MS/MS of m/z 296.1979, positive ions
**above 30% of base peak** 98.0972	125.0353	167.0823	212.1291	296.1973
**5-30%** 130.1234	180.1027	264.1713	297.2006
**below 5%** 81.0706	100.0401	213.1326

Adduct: [M+H]+
Formula: C15H25N3O3
Fragments: 264.1713 C14H22N3O2+, 167.0823 C8H11N2O2+, 130.1234 C7H16NO+, 125.0353 C5H5N2O2+, 100.0401 C4H6NO2+, 98.0972 C6H12N+, 81.0706 C6H9+
Smiles: COC1CN(C(=O)CCc2nc(C(C)C)no2)CCC1C
Instrument: Bruker timsTOF Pro 2
Collision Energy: 20/40/60 eV combined
